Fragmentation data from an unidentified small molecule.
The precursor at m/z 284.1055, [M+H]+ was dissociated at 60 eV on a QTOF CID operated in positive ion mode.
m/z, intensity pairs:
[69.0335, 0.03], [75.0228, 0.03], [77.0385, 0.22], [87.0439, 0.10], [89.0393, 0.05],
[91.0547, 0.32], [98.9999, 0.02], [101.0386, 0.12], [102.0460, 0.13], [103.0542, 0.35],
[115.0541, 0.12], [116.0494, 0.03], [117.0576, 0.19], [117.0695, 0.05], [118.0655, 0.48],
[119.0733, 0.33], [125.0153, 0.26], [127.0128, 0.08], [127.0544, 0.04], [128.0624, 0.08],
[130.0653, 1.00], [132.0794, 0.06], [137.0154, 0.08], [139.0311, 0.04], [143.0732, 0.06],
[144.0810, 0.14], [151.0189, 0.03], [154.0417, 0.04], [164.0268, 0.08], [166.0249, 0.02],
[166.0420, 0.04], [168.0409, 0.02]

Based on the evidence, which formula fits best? C14H18ClNO3
Best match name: 4-[2-(2-chlorophenyl)morpholin-4-yl]butanoic acid
Which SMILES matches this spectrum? O=C(O)CCCN1CCOC(c2ccccc2Cl)C1
